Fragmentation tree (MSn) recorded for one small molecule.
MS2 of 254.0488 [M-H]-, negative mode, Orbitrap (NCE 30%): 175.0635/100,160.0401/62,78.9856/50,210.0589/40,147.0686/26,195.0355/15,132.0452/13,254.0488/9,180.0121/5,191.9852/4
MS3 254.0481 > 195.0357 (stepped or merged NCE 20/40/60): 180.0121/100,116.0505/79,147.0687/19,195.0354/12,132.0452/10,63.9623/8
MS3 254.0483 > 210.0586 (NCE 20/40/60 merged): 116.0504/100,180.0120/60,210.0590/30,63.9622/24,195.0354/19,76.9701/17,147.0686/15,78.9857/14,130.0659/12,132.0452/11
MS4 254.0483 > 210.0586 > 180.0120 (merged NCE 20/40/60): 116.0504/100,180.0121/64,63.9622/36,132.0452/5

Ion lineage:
C11H12NO4S- -(C2H3O2)-> C9H9NO2S-
C11H12NO4S- -(CO2)-> C10H12NO2S- -(C2H6)-> C8H6NO2S-
{"formula": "C11H13NO4S", "smiles": "N1(S(C)(=O)=O)c2ccc(C(=O)O)cc2CC1C"}
